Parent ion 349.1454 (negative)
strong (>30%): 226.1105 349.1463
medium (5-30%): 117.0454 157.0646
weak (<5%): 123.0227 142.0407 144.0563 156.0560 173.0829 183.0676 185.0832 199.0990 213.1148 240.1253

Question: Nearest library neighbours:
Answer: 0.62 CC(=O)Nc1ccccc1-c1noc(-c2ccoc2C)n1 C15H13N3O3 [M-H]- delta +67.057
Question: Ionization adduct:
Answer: [M-H]-
Question: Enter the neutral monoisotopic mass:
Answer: 350.1525
Question: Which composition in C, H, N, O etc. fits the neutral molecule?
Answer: C15H22N6O2S
Question: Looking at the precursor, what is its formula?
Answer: C15H21N6O2S-
Question: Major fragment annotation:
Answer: 226.1105 C12H12N5-; 199.0990 C11H11N4-; 185.0832 C10H9N4-
Question: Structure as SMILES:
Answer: CN(C)S(=O)(=O)N1CCN(Cc2nc(N)c3ccccc3n2)CC1
Question: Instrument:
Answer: Bruker timsTOF Pro 2
Question: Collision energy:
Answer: stepped 20/40/60 eV
Question: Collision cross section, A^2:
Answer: 175.3
